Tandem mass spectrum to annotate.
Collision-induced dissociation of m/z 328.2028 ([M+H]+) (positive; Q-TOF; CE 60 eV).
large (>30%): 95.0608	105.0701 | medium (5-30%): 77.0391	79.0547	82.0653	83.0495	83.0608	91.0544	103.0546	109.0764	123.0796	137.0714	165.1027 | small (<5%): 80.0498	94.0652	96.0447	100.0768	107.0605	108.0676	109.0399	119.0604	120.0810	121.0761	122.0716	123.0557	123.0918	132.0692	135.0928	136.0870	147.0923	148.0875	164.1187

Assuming [M+H]+, subtracting the adduct gives 328.2028 - 1.0073 = 327.1955 Da for the neutral.
Mass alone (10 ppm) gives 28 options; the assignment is C19H25N3O2, error +2.6 ppm, RDBE 9.
Given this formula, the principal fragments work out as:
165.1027 C9H13N2O+, loss of C10H13NO
137.0714 C7H9N2O+, loss of C12H17NO
109.0764 C6H9N2+, loss of C13H17NO2
105.0701 C8H9+, loss of C11H17N3O2
103.0546 C8H7+, loss of C11H19N3O2
95.0608 C5H7N2+, loss of C14H19NO2
91.0544 C7H7+, loss of C12H19N3O2; benzyl/tropylium
79.0547 C6H7+, loss of C13H19N3O2
77.0391 C6H5+, loss of C13H21N3O2; phenyl
Bond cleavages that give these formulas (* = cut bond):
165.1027 *C1CCCOC1c1cnn(C)c1
137.0714 *CCOC(*)c1cnn(C)c1
105.0701 *C(C)c1ccccc1
103.0546 *C(C)c1ccccc1
The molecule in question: N-[(2R,3S)-2-(1-methyl-1H-pyrazol-4-yl)oxan-3-yl]-3-phenylbutanamide (C19H25N3O2), SMILES CC(CC(=O)NC1CCCOC1c1cnn(C)c1)c1ccccc1.
